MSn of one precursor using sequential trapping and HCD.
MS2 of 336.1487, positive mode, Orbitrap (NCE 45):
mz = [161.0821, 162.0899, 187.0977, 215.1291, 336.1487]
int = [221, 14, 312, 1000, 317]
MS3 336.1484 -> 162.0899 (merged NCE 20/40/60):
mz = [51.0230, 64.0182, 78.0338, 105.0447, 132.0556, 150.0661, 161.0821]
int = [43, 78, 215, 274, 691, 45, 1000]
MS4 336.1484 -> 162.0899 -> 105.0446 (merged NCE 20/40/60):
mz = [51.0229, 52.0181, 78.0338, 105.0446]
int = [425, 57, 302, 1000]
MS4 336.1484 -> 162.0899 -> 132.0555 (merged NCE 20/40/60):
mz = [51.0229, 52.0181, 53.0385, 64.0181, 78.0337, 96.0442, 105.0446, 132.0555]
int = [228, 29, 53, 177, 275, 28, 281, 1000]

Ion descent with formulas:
C15H22N5O2S+ -(C7H12NO2S)-> C8H10N4+ -(CH4N)-> C7H6N3+
Q: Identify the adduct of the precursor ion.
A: [M+H]+
Q: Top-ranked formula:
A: C15H21N5O2S
Q: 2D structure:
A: Cn1ccc2c(N3CCCC(NS(=O)(=O)C4CC4)C3)ncnc21
